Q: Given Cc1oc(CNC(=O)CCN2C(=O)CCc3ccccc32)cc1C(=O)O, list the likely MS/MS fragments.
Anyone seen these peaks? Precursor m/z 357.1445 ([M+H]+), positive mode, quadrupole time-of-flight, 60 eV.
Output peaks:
strong (>30%): 121.029 132.082
medium (5-30%): 79.019 93.034 115.055 117.058 139.040 148.077 160.076
weak (<5%): 105.071 130.065 131.074
Collision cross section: 189.3
